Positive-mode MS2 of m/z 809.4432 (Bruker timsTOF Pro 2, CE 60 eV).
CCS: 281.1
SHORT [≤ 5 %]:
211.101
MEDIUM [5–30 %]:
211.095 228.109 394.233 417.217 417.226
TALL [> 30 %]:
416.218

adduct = [2M+Na]+
neutral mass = 393.2277
formula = C21H27N7O
fragments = 228.109 C11H15N3NaO+, 211.095 C10H12N4Na+
smiles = Cc1cc(NC(=O)N2CCN(c3ccc(C#N)cn3)CC2)nn1C1CCCCC1
